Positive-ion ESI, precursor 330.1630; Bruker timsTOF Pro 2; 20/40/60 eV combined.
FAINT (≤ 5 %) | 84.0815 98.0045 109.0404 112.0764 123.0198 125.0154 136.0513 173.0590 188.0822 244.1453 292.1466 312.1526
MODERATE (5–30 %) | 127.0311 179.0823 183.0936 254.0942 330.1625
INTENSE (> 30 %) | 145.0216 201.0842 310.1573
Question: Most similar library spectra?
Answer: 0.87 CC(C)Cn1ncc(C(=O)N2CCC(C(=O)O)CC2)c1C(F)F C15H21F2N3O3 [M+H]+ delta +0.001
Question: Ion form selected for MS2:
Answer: [M+H]+
Question: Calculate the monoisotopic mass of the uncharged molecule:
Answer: 329.1551
Question: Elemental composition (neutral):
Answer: C15H21F2N3O3
Question: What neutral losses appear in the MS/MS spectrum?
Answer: FH (hydrogen fluoride) to 310.1573
Question: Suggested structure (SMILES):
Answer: CC(C)Cn1cc(C(F)F)c(C(=O)N2CCCC(C(=O)O)C2)n1
